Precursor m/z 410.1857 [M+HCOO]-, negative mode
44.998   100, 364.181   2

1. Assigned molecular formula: C19H28ClN3O2
2. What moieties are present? alcohol; tertiary amine; urea; benzene ring; piperazine; aryl chloride
3. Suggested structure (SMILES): c1(C2CC(NC(=O)N3CCN(CC(C)(C)O)CC3)C2)ccc(Cl)cc1
4. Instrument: Orbitrap ID-X
5. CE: NCE 15
